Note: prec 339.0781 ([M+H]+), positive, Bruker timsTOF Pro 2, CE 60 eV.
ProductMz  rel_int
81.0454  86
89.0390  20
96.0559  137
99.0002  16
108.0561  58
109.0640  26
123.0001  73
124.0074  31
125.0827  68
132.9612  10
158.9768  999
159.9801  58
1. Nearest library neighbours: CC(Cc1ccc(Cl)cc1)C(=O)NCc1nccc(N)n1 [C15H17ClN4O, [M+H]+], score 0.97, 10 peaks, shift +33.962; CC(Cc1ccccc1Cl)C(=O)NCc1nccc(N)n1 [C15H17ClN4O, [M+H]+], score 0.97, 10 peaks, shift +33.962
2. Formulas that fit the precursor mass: C20H15ClO3 (-0.4 ppm), C15H16Cl2N4O (+2.1 ppm), C14H16ClN4O2P (+2.6 ppm), C12H20FN2O2PS2 (+6.0 ppm), C9H10F4N8S (+6.8 ppm); 110 CHNOPSFCl formulas within 10 ppm
3. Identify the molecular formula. C15H16Cl2N4O
4. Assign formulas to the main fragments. 158.9768 C7H5Cl2+, 125.0827 C5H9N4+, 123.0001 C7H4Cl+, 96.0559 C4H6N3+, 81.0454 C4H5N2+
5. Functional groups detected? amide, benzene ring, pyrimidine, aryl chloride
6. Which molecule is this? N-[(4-aminopyrimidin-2-yl)methyl]-3-(2,4-dichlorophenyl)-2-methylpropanamide
7. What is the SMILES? N(Cc1nccc(N)n1)C(=O)C(C)Cc1ccc(Cl)cc1Cl
